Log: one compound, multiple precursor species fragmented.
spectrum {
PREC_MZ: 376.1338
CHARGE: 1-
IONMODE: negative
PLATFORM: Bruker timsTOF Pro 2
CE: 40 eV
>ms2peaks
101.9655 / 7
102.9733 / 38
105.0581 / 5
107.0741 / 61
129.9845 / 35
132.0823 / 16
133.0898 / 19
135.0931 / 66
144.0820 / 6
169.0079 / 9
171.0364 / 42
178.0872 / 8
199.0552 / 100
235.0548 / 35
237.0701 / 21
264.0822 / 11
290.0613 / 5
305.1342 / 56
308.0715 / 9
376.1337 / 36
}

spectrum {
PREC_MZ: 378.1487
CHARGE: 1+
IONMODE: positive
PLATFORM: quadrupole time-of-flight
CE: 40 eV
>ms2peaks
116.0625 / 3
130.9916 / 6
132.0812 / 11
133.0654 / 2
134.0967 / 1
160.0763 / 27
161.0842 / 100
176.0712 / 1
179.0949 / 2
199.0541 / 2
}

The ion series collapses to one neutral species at 377.1411 from 376.1338 as [M-H]-; 377.1414 from 378.1487 as [M+H]+.
{"formula": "C18H23N3O4S", "fragments": "from the [M-H]- precursor, 235.0548 C11H11N2O2S-, 171.0364 C7H9NO2S-, 135.0931 C8H11N2-, 129.9845 C3H2N2O2S-, 107.0741 C7H9N-", "name": "3-[3-(N-methyl-1-cyclopentyl-1H-pyrazole-4-sulfonamido)phenyl]propanoic acid", "smiles": "CN(c1cccc(CCC(=O)O)c1)S(=O)(=O)c1cnn(C2CCCC2)c1"}
